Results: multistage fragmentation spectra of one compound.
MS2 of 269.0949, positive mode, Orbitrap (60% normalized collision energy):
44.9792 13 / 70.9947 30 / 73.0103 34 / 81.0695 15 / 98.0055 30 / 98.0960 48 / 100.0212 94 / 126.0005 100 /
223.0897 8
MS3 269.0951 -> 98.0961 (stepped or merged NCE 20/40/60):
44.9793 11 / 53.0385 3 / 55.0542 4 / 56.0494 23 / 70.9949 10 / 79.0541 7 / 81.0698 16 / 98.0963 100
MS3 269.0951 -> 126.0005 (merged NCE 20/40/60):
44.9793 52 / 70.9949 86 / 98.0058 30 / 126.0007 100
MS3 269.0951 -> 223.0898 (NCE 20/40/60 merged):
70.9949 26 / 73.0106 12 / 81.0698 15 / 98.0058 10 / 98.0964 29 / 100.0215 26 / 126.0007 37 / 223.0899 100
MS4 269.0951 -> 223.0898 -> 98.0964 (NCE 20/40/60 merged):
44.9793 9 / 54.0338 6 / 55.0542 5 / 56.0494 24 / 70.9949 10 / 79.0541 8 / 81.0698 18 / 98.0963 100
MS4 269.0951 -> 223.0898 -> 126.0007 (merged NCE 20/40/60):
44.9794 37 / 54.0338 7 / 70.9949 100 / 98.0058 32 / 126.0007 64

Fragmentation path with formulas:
C12H17N2O3S+ -(C6H5NO3S)-> C6H12N+
C12H17N2O3S+ -(C7H13NO2)-> C5H4NOS+
C12H17N2O3S+ -(CH2O2)-> C11H15N2OS+ -(C5H3NOS)-> C6H12N+
C12H17N2O3S+ -(CH2O2)-> C11H15N2OS+ -(C6H11N)-> C5H4NOS+
{"adduct": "[M+H]+", "formula": "C12H16N2O3S", "smiles": "Cc1ncsc1C(=O)NC1(C(=O)O)CCCCC1", "name": "1-(4-methyl-1,3-thiazole-5-amido)cyclohexane-1-carboxylic acid"}
